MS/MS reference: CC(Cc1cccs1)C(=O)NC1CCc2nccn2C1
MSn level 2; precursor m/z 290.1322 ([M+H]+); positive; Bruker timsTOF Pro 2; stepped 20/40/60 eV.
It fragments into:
- big peaks (above 30% of base peak): 121.076 [C7H9N2+],290.133 [C15H20N3OS+]
- mid-size peaks (5-30%): 81.045 [C4H5N2+],82.053 [C4H6N2+],95.061 [C5H7N2+],97.011 [C5H5S+],106.053 [C6H6N2+],119.061 [C7H7N2+],125.042 [C7H9S+],136.087 [C7H10N3+],138.103 [C7H12N3+],139.087
